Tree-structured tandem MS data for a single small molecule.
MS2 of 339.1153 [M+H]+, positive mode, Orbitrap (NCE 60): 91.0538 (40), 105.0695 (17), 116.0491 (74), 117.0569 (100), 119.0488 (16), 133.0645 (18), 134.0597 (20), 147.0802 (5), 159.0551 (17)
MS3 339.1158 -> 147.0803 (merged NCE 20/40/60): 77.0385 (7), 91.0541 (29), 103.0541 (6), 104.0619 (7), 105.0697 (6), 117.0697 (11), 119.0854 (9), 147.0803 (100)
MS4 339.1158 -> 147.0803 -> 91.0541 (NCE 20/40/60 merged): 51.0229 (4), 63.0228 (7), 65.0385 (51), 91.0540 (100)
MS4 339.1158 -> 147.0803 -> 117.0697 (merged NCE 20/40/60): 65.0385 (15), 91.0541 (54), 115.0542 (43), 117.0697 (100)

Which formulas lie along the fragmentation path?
C19H19N2O2S+ -(C9H8N2OS)-> C10H11O+ -(C3H4O)-> C7H7+
C19H19N2O2S+ -(C9H8N2OS)-> C10H11O+ -(CH2O)-> C9H9+
Question: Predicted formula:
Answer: C19H18N2O2S
Question: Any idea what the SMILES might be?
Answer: Cc1ccc(C)c(C(=O)CSc2nnc(-c3ccccc3C)o2)c1
